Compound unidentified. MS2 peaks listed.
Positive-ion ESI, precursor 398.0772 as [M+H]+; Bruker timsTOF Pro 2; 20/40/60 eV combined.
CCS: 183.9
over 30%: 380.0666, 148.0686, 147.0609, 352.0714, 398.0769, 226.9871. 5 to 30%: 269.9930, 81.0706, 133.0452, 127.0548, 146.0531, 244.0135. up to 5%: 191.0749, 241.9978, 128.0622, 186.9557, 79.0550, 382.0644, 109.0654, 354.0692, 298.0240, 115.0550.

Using [M+H]+, the arithmetic 398.0772 - 1.0073 gives 397.0699 Da for M.
Elemental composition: C18H21BrFNO3, +2.6 ppm, RDBE 8.
Fragment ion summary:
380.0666 C18H20BrFNO2+, loss of water (H2O)
352.0714 C17H20BrFNO+, loss of formic acid (or H2O + CO) (CH2O2)
269.9930 C11H10BrFNO+, loss of C7H12O2
226.9871 C10H9BrF+, loss of C8H13NO3
148.0686 C10H9F+, loss of C8H13BrNO3
147.0609 C10H8F+, loss of C8H14BrNO3
81.0706 C6H9+, loss of C12H13BrFNO3
Here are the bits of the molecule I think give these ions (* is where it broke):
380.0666 *C(=O)C1CCC(C(=O)N2CCCC2c2cc(F)cc(Br)c2)CC1
352.0714 *C1CCC(C(=O)N2CCCC2c2cc(F)cc(Br)c2)CC1
269.9930 *C(=O)N1CCCC1c1cc(F)cc(Br)c1
226.9871 *CCCC(*)c1cc(F)cc(Br)c1
Identity: 4-[2-(3-bromo-5-fluorophenyl)pyrrolidine-1-carbonyl]cyclohexane-1-carboxylic acid, C18H21BrFNO3, structure N1(C(=O)C2CCC(C(=O)O)CC2)CCCC1c1cc(F)cc(Br)c1.
